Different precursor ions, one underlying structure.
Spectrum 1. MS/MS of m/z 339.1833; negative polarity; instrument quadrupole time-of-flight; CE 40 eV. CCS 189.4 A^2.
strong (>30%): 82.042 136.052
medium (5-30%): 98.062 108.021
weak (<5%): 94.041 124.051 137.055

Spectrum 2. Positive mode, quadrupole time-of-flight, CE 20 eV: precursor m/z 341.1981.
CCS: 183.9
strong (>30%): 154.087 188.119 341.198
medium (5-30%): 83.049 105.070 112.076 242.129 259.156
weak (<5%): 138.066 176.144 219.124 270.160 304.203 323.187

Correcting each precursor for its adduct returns 340.1906 from 339.1833 as [M-H]-; 340.1908 from 341.1981 as [M+H]+.
Formula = C19H24N4O2
Fragments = from the [M-H]- precursor, 136.052 C6H6N3O-; 124.051 C5H6N3O-; 108.021 C4H2N3O-; 98.062 C5H8NO-; 82.042 C3H4N3-
Smiles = CC1CC1C(=O)NCCC(=O)Nc1ccnn1CCc1ccccc1
